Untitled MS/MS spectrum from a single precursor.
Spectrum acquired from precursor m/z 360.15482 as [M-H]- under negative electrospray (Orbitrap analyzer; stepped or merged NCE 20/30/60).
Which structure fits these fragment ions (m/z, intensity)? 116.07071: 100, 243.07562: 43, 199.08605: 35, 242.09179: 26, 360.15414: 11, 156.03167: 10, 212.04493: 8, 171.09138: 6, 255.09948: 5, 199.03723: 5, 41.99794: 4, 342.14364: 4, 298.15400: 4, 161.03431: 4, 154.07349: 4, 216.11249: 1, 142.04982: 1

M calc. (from [M-H]-): 360.15482 + 1.0073 = 361.1621 Da
Entry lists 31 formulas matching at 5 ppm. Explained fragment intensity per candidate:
C11H20FN9O4 -0.4 ppm, 97%
C14H19N9O3 +2.8 ppm, 97%
C18H23N3O5 -4.6 ppm, 100%
Top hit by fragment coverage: C18H23N3O5 [-4.6 ppm, RDBE 9]
Fragment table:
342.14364 C18H20N3O4-, loss of water (H2O)
298.15400 C17H20N3O2-, loss of CH2O3
243.07562 C13H11N2O3-, loss of C5H11NO2
242.09179 C13H12N3O2-, loss of C5H10O3
199.08605 C12H11N2O-, loss of C6H11NO4
171.09138 C11H11N2-, loss of C7H11NO5
161.03431 C8H5N2O2-, loss of C10H17NO3
116.07071 C5H10NO2-, loss of C13H12N2O3
41.99794 CNO-, loss of C17H22N2O4; cyanate
Here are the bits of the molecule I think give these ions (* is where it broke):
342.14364 *C(=O)C(NC(=O)C(C(C)C)n1c(=O)[nH]c2ccccc2c1=O)C(C)C
243.07562 *C(=O)C(C(C)C)n1c(=O)[nH]c2ccccc2c1=O
161.03431 *n1c(=O)[nH]c2ccccc2c1=O
116.07071 *NC(C(=O)O)C(C)C
Chemotaxonomic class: Organic acids and derivatives / Carboxylic acids and derivatives
Assigned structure CC(C)C(NC(=O)C(C(C)C)n1c(=O)[nH]c2ccccc2c1=O)C(=O)O; molecular formula C18H23N3O5.
